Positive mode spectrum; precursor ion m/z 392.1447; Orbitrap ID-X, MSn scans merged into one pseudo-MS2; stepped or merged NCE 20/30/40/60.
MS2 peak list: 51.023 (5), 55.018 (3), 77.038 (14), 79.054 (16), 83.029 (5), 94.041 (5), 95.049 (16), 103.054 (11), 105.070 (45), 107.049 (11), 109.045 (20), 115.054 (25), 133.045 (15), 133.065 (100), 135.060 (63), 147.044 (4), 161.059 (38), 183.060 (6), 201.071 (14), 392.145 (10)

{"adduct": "[M+H-H2O]+", "formula": "C24H21F2NO3", "name": "Ezetimibe", "smiles": "O=C1C(CCC(O)c2ccc(F)cc2)C(c2ccc(O)cc2)N1c1ccc(F)cc1"}
